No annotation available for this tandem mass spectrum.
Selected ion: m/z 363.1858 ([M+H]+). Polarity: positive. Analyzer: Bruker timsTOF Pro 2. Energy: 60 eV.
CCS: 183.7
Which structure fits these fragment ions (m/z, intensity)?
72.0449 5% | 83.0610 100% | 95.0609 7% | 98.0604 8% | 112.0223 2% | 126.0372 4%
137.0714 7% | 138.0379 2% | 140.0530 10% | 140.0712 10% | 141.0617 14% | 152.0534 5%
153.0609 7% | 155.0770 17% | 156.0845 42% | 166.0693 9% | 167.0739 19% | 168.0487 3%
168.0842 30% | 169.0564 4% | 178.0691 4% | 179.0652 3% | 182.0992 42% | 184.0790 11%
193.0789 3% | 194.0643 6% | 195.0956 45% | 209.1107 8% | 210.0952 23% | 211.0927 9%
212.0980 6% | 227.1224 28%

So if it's [M+H]+, the molecule itself is 363.1858 - 1.0073 = 362.1785 Da.
Mass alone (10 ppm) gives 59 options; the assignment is C18H26N4O2S, error +2.4 ppm, RDBE 8.
Major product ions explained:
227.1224 C11H19N2OS+, loss of C7H8N2O
210.0952 C11H16NOS+, loss of C7H11N3O
195.0956 C10H15N2S+, loss of C8H12N2O2
182.0992 C10H16NS+, loss of C8H11N3O2
168.0842 C9H14NS+, loss of C9H13N3O2
156.0845 C8H14NS+, loss of C10H13N3O2
83.0610 C4H7N2+, loss of C14H20N2O2S
Observed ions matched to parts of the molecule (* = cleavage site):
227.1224 *N1CCOC(c2nc(C(C)(C)C)cs2)C1
210.0952 *CCOC(C*)c1nc(C(C)(C)C)cs1
168.0842 *CC(*)c1nc(C(C)(C)C)cs1
156.0845 *C(*)c1nc(C(C)(C)C)cs1
Compound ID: 1-[2-(4-tert-butyl-1,3-thiazol-2-yl)morpholin-4-yl]-3-(4-methyl-1H-pyrazol-1-yl)propan-1-one; molecular formula C18H26N4O2S; SMILES O1CCN(C(=O)CCn2cc(C)cn2)CC1c1nc(C(C)(C)C)cs1
